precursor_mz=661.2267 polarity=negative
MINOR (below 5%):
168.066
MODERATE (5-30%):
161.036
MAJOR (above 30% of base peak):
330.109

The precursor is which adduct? [2M-H]-. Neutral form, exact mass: 331.1168. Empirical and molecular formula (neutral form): C16H17N3O5. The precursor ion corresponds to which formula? C32H33N6O10-. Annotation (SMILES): O=C(O)C1CCN(C(=O)CCn2c(=O)[nH]c(=O)c3ccccc32)C1. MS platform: Bruker timsTOF Pro 2. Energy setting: 20 eV. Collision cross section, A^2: 233.4.
